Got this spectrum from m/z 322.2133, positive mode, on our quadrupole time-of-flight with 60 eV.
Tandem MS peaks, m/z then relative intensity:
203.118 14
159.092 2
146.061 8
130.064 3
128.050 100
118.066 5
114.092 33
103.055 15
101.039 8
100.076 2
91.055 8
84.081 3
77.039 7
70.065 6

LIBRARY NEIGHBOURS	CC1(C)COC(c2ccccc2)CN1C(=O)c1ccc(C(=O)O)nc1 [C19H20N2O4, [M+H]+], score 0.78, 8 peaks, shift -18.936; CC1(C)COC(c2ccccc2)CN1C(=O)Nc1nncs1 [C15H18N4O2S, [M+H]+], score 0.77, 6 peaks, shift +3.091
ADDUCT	[M+H]+
CANDIDATE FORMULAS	C17H27N3O3 (+2.4 ppm), C15H32NO4P (-2.7 ppm), C17H27F4N (-6.0 ppm); 14 CHNOPSFCl formulas within 10 ppm
FORMULA	C17H27N3O3
DIAGNOSTIC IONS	91.055 = benzyl/tropylium, 77.039 = phenyl
SMILES	COC(CNC(=O)N(C)CCN1CCOCC1)c1ccccc1
NAME	1-(2-methoxy-2-phenylethyl)-3-methyl-3-[2-(morpholin-4-yl)ethyl]urea
